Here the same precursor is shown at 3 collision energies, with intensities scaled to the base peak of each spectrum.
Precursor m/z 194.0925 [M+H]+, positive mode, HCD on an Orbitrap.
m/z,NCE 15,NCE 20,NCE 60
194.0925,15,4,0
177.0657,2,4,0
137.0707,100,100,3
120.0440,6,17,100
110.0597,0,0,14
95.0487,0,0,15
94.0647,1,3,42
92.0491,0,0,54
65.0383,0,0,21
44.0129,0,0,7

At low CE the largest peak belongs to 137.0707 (C7H9N2O+); by high CE, 120.0440 (C7H6NO+) is largest.
{"fragments": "137.0707 C7H9N2O+, 120.0440 C7H6NO+, 94.0647 C6H8N+, 92.0491 C6H6N+", "formula": "C9H11N3O2", "smiles": "NCC(=O)Nc1ccc(C(N)=O)cc1", "name": "4-(2-aminoacetamido)benzamide"}
